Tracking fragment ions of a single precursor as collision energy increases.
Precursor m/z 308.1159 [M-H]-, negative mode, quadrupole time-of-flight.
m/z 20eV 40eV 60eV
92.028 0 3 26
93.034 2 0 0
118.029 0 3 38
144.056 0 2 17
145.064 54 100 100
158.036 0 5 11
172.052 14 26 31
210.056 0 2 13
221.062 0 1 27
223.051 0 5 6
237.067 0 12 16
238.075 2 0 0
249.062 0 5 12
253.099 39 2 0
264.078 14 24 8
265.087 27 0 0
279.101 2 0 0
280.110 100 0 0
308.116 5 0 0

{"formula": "C16H15N5O2", "smiles": "COc1ccc(C(=O)Nc2ccc(-n3cnnn3)c(C)c2)cc1", "name": "4-methoxy-N-[3-methyl-4-(1H-1,2,3,4-tetrazol-1-yl)phenyl]benzamide"}
